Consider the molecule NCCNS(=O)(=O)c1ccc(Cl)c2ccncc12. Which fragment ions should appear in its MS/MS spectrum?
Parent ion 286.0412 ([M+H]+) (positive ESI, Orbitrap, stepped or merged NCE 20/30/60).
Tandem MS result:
44.050	41% = C2H6N+
127.042	39% = C9H5N+
162.011	51% = C9H5ClN+
163.019	42% = C9H6ClN+
164.026	25% = C9H7ClN+
178.006	29%
180.021	62%
190.017	30%
225.973	56% = C9H5ClNO2S+
242.999	31% = C9H8ClN2O2S+
269.015	55% = C11H10ClN2O2S+
286.041	100% = C11H13ClN3O2S+
